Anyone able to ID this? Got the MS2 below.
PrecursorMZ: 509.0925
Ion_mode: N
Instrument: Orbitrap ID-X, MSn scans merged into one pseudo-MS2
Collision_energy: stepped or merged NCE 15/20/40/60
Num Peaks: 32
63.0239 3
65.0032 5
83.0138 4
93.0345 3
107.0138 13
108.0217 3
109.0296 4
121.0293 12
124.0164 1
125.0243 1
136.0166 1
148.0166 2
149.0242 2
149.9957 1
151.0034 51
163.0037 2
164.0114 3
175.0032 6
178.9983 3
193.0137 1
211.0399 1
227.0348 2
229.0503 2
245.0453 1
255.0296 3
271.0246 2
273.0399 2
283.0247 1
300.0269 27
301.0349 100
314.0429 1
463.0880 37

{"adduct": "[M+HCOO]-", "neutral_mass": "464.0955", "diagnostic_ions": "151.0034 = flavonoid A-ring RDA ion (1,3A-)", "formula": "C21H20O12", "np_class": "Shikimates and Phenylpropanoids > Flavonoids", "groups": "phenol, alcohol, glycoside, benzene ring", "name": "Quercimeritrin", "smiles": "O=c1c(O)c(-c2ccc(O)c(O)c2)oc2cc(OC3OC(CO)C(O)C(O)C3O)cc(O)c12"}
